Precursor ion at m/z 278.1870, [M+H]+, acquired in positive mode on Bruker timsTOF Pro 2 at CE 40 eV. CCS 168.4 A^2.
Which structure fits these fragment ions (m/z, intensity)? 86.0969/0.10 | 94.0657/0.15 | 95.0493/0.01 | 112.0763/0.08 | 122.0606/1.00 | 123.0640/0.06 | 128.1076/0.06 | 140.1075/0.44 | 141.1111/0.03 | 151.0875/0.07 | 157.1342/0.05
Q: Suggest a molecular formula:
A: C15H23N3O2
Q: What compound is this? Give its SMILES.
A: Cc1ccc(O)c(CNCCC(=O)N2CCCCC2)n1
